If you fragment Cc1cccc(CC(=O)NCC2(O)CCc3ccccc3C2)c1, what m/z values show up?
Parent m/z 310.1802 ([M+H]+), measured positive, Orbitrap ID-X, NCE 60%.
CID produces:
ABUNDANT, 30-100%: 143.085,128.062
LESS ABUNDANT, 5-30%: 105.070,115.054
LOW ABUNDANCE, 0-5%: 110.060,134.096,145.065,141.070
